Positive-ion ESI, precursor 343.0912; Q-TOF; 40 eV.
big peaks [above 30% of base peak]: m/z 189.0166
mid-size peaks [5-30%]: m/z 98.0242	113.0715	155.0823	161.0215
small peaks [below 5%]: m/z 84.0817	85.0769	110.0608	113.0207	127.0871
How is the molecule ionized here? [M+H]+. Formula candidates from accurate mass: C15H13F3N2O4 (+3.5 ppm), C15H14ClF3N4 (-5.8 ppm), C16H19ClO6 (-9.0 ppm), C9H18ClF3N2O6 (+9.9 ppm); 102 CHNOPSFCl formulas within 10 ppm. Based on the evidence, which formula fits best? C15H13F3N2O4. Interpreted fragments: 189.0166 C8H4F3O2+; 161.0215 C7H4F3O+; 113.0715 C5H9N2O+. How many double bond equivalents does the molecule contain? 9. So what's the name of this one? N-cyclopropyl-N-(2,5-dioxopyrrolidin-3-yl)-2-hydroxy-4-(trifluoromethyl)benzamide. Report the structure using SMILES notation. O=C1CC(N(C(=O)c2ccc(C(F)(F)F)cc2O)C2CC2)C(=O)N1.
